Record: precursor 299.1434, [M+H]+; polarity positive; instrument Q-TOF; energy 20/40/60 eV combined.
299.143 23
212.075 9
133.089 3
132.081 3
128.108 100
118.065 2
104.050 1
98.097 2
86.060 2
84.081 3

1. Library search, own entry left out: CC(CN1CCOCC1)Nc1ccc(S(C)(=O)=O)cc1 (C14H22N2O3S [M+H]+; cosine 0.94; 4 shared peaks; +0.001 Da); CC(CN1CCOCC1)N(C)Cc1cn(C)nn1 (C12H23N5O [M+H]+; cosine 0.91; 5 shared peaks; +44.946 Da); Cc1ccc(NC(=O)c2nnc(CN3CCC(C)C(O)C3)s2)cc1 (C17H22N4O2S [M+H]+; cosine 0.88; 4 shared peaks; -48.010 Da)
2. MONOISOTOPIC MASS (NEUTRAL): 298.1351
3. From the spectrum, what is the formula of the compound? C14H22N2O3S
4. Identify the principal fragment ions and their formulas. 212.075 C10H14NO2S+; 128.108 C7H14NO+; 84.081 C5H10N+
5. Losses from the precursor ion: C4H9NO (morpholine) to 212.075
6. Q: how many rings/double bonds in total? 5
7. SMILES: CC(CN1CCOCC1)Nc1ccccc1S(C)(=O)=O
